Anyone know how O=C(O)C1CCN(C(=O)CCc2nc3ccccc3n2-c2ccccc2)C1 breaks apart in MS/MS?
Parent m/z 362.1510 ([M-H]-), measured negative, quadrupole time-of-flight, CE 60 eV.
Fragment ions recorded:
114.056,"11"
117.035,"9"
117.046,"15"
130.053,"100"
143.062,"9"
145.076,"3"
191.061,"3"
193.078,"7"
206.085,"3"
217.078,"4"
219.092,"48"
221.108,"4"
CCS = 199.0
